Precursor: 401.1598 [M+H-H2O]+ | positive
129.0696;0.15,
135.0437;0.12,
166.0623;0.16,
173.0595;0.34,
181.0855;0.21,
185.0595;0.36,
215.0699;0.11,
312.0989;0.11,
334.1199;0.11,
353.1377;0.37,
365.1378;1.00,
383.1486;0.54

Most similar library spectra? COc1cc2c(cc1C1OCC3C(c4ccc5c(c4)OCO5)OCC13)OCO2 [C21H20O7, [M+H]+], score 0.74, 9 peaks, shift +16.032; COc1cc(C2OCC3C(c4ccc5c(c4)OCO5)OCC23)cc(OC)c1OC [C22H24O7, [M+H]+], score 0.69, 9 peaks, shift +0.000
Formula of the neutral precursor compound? C22H26O8
Assigned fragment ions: 383.1486 C22H23O6+, 365.1378 C22H21O5+, 353.1377 C21H21O5+
Predicted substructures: alcohol; methoxy; benzene ring
Deduced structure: COc1cc(C2c3cc4c(cc3C(O)C(CO)C2CO)OCO4)cc(OC)c1OC
Chemical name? Picropodophyllol
MS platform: Orbitrap ID-X
CE: stepped or merged NCE 15/20/60
